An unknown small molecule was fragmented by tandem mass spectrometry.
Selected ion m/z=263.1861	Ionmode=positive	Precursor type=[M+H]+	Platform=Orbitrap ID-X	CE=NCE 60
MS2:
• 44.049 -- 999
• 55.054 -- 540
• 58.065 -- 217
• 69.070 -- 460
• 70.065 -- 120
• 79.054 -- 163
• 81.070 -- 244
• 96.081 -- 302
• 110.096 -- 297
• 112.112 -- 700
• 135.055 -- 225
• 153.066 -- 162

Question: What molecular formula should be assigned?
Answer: C14H22N4O
Question: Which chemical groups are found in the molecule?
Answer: amide; primary amine; tertiary amine; pyridine; piperidine
Question: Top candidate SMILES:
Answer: CC1CC(NC(=O)c2ccnc(CN)c2)CCN1C
